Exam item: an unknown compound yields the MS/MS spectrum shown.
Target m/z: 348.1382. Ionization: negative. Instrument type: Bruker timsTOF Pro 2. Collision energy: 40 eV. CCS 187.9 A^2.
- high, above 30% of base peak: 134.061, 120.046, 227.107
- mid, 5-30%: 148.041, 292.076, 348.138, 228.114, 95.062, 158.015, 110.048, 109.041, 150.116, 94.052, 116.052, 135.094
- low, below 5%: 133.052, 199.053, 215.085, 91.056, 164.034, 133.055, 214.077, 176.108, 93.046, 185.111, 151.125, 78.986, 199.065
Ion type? [M-H]-
Determine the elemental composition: C17H23N3O3S
Identify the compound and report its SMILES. Cc1nc(S(=O)(=O)Cc2ccc(C(N)=O)cc2)n(CC(C)C)c1C
